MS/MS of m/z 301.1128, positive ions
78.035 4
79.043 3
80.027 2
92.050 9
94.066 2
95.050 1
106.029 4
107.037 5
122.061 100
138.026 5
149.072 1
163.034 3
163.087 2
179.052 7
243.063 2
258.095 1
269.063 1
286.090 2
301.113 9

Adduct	[M+H]+
Neutral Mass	300.1045
Formula	C15H16N4OS
Precursor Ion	C15H17N4OS+
Fragments	163.034 C8H7N2S+, 122.061 C7H8NO+, 106.029 C6H4NO+, 92.050 C6H6N+, 78.035 C5H4N+
Groups	methoxy, pyridine, thiophene, pyrimidine
Smiles	COc1cncc(CNc2nc(C)nc3scc(C)c23)c1
Name	N-[(5-methoxypyridin-3-yl)methyl]-2,5-dimethylthieno[2,3-d]pyrimidin-4-amine
Instrument	Bruker timsTOF Pro 2
Collision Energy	40 eV
Ccs	173.9
